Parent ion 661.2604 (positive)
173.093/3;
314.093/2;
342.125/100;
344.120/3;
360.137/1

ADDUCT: [2M+Na]+
FORMULA: C16H21N3O2S
FRAGMENTS: 342.125 C16H21N3NaO2S+
SMILES: Cc1ccc(S(=O)(=O)Cc2nnc(C3CCC3)n2C)cc1C
INSTRUMENT: Bruker timsTOF Pro 2
COLLISION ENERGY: 40 eV
CCS: 258.0
